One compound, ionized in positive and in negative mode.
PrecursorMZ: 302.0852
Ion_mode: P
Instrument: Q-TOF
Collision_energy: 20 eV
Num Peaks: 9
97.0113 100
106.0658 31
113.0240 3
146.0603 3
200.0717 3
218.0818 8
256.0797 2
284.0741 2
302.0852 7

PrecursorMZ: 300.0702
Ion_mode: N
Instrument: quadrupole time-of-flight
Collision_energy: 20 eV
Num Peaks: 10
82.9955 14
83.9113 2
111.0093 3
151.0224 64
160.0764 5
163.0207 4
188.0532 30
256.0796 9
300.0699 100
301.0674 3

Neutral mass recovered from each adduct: 301.0779 from 302.0852 as [M+H]+; 301.0775 from 300.0702 as [M-H]-.
1. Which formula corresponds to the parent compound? C16H15NO3S
2. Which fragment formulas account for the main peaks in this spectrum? from the [M+H]+ precursor, 218.0818 C12H12NO3+; 200.0717 C12H10NO2+; 113.0240 C5H5O3+; 106.0658 C7H8N+; 97.0113 C5H5S+
3. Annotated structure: O=C(O)C1CC1C(=O)N(Cc1ccsc1)c1ccccc1
